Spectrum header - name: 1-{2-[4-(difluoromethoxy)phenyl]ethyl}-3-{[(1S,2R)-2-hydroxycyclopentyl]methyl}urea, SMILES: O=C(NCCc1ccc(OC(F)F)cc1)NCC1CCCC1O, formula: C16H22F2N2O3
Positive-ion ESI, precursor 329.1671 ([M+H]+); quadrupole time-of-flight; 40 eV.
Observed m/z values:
major [>30%]:
81.071 [C6H9+] 98.097 [C6H12N+] 121.066 171.062 [C9H9F2O+]
moderate [5-30%]:
77.040 79.055 103.055 116.108 [C6H14NO+] 131.050 [C9H7O+]
minor [<5%]:
123.061 151.056 214.069 [C10H10F2NO2+]
Ion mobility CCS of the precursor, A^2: 168.1
